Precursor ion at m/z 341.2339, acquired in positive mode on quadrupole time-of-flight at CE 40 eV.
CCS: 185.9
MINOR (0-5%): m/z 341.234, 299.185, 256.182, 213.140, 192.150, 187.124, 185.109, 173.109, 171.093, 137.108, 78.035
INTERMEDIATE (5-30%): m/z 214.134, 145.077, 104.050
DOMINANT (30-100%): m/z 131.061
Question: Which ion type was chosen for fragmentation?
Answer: [M+H]+
Question: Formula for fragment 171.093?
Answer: C11H11N2+
Question: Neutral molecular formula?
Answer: C20H28N4O
Question: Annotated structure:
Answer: c1cccn2ncc(CN3CCC(C(=O)N4CCC(C)CC4)CC3)c12
